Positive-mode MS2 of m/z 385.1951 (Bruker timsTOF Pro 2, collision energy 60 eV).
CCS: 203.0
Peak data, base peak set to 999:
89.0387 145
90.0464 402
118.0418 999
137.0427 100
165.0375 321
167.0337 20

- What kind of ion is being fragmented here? [M+H]+
- What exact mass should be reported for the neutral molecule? 384.1871
- Looking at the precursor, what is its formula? C22H29N2O2S+
- Interpreted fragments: 165.0375 C9H9OS+; 137.0427 C8H9S+; 118.0418 C8H6O+; 90.0464 C7H6+; 89.0387 C7H5+
- formula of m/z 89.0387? C7H5+
- Which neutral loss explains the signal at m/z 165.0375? C13H20N2O
- Elemental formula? C22H28N2O2S
- What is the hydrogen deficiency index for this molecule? 10
- Functional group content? amide, methoxy, tertiary amine, thioether, benzene ring, pyrrolidine
- Compound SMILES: COc1ccc(C(CNC(=O)c2ccc(CSC)cc2)N2CCCC2)cc1
- Title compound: N-[2-(4-methoxyphenyl)-2-(pyrrolidin-1-yl)ethyl]-4-[(methylsulfanyl)methyl]benzamide
